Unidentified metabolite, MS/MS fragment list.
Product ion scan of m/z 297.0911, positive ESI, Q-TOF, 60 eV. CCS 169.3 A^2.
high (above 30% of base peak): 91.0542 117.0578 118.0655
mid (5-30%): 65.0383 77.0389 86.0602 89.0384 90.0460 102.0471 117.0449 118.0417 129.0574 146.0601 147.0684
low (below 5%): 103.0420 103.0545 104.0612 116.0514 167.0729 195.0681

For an [M+H]+ ion, the uncharged species has mass 297.0911 - 1.0073 = 296.0838 Da.
Mass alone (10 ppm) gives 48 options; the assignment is C13H16N2O4S, error +2.5 ppm, RDBE 7.
Interpreting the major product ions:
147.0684 C9H9NO+, loss of C4H8NO3S
118.0655 C8H8N+, loss of C5H9NO4S
117.0578 C8H7N+, loss of C5H10NO4S
91.0542 C7H7+, loss of C6H10N2O4S; benzyl/tropylium
90.0460 C7H6+, loss of C6H11N2O4S
It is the C13H16N2O4S compound drawn as O=C1NCCc2ccc(S(=O)(=O)N3CCOCC3)cc21.
